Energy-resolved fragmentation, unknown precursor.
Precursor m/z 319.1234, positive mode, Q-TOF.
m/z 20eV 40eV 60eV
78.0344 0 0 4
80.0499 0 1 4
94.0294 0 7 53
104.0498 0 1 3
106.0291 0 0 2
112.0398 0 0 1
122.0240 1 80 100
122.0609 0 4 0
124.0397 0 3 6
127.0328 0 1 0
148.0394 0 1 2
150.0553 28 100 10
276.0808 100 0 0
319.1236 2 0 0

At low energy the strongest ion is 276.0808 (C13H14N3O2S+), but at high energy 122.0240 (C6H4NO2+) outgrows it.
Question: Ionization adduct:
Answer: [M+H]+
Question: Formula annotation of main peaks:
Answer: 276.0808 C13H14N3O2S+; 150.0553 C8H8NO2+; 122.0240 C6H4NO2+; 94.0294 C5H4NO+
Question: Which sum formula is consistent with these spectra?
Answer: C15H18N4O2S
Question: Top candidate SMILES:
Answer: C1c2sc(NC(=O)c3cccnc3OCC)nc2CCN1C
